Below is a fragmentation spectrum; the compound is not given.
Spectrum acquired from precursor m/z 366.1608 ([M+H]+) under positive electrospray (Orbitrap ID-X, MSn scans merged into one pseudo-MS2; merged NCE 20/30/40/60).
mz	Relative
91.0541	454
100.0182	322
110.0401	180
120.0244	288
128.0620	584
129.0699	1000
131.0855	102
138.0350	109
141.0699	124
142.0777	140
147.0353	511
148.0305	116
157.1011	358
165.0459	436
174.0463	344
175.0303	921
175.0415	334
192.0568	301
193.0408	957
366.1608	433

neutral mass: 365.1540
precursor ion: C21H21FN3O2+
fragments: 175.0303 C9H4FN2O+, 157.1011 C12H13+, 147.0353 C8H4FN2+, 129.0699 C10H9+, 91.0541 C7H7+
formula: C21H20FN3O2
rdbe: 13
groups: amide, benzene ring, aryl fluoride
smiles: O=C(NCC1(c2ccccc2)CCOCC1)c1cc(F)cc2nccnc12
